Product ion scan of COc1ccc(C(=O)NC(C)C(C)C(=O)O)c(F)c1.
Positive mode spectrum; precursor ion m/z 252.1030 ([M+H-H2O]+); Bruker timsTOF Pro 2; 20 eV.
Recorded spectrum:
abundant (over 30%): 153.035
less abundant (5 to 30%): 83.049,196.077
low abundance (up to 5%): 170.060,252.103
